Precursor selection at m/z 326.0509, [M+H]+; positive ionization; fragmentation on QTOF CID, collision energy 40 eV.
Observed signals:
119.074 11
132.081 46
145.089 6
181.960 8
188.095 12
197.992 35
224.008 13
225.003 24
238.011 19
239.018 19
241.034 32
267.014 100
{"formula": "C13H16BrN3O2", "smiles": "C(N)(=O)CC(=O)N1CCN(c2cccc(Br)c2)CC1"}
